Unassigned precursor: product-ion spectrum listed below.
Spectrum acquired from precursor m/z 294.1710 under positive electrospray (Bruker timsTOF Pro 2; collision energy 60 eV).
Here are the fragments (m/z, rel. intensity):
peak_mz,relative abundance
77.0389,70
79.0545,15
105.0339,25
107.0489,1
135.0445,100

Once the [M+H]+ adduct is accounted for, M = 294.1710 - 1.0073 = 293.1637 Da.
Formula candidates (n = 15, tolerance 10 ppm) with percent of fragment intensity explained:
C17H19N5 -1.1 ppm, 53%
C9H23N7O2S +1.1 ppm, 55%
C16H23NO4 +3.5 ppm, 100%
C14H20FN5O -5.0 ppm, 100%
Candidate C16H23NO4 preferred (+3.5 ppm, RDBE 6); candidates such as C14H20FN5O achieve the same coverage only with more heteroatom kinds.
So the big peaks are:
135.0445 C8H7O2+, loss of C8H17NO2; methylenedioxybenzyl or methoxybenzoyl
105.0339 C7H5O+, loss of C9H19NO3
79.0545 C6H7+, loss of C10H17NO4
77.0389 C6H5+, loss of C10H19NO4; phenyl
Substructures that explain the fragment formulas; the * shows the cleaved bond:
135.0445 *Cc1ccc2c(c1)OCO2
So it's OC(COCc1ccc2c(c1)OCO2)CN1CCCCC1, which fits C16H23NO4.
